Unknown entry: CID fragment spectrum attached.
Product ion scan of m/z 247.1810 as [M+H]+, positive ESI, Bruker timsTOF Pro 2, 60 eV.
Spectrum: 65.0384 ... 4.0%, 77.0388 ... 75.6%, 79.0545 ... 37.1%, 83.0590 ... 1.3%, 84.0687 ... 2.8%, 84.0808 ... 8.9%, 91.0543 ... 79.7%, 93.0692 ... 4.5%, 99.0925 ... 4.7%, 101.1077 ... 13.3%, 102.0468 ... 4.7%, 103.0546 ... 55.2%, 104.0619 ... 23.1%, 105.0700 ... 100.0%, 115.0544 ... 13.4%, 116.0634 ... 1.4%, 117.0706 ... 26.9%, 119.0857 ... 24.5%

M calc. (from [M+H]+): 247.1810 - 1.0073 = 246.1737 Da
Mass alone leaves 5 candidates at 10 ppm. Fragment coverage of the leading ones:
C15H22N2O +2.1 ppm, 100%
C12H23FN2O2 -2.6 ppm, 6%
C13H27O2P -4.6 ppm, 0%
C8H19FN8 +8.3 ppm, 35%
Taking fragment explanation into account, C15H22N2O ranks highest (+2.1 ppm; RDBE 6).
The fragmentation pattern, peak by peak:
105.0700 C8H9+, loss of C7H14N2O
103.0546 C8H7+, loss of C7H16N2O
91.0543 C7H7+, loss of C8H16N2O; benzyl/tropylium
79.0545 C6H7+, loss of C9H16N2O
77.0388 C6H5+, loss of C9H18N2O; phenyl
Structural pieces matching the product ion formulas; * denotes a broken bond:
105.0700 *Cc1cccc(C)c1
103.0546 *Cc1cccc(C)c1
91.0543 *c1cccc(C)c1
79.0545 *c1cccc(*)c1
Everything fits Cc1cccc(CCC(=O)N2CCNC(C)C2)c1, a C15H22N2O molecule.
